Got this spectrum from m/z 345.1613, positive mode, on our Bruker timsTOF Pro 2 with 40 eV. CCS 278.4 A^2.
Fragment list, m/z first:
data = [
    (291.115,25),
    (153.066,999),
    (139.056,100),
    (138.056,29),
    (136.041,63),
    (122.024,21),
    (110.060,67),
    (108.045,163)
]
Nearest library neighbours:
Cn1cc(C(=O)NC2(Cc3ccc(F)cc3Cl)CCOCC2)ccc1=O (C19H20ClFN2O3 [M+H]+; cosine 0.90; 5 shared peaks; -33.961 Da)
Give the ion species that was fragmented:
[M+H]+
Determine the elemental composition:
C19H21FN2O3
Molecular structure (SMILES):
CC(NC(=O)c1ccc(=O)n(C)c1)c1ccc(OCC2CC2)c(F)c1
Compound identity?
N-{1-[4-(cyclopropylmethoxy)-3-fluorophenyl]ethyl}-1-methyl-6-oxo-1,6-dihydropyridine-3-carboxamide
